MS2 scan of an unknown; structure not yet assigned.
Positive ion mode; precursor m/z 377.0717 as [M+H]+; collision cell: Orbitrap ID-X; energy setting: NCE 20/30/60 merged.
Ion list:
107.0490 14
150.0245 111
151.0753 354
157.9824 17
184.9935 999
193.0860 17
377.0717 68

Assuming [M+H]+, subtracting the adduct gives 377.0717 - 1.0073 = 376.0644 Da for the neutral.
Of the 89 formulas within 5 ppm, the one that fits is C18H17ClN2O3S (-1.1 ppm, RDBE 11).
Fragment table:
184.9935 C7H6ClN2S+, loss of C11H12O3
151.0753 C9H11O2+, loss of C9H7ClN2OS
150.0245 C7H6N2S+, loss of C11H12ClO3
What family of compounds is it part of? Benzenoids > Benzene and substituted derivatives > Methoxybenzenes
Candidate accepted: C(=O)(CCc1ccc(OC)c(OC)c1)Nc1nc2ccc(Cl)cc2s1, C18H17ClN2O3S.
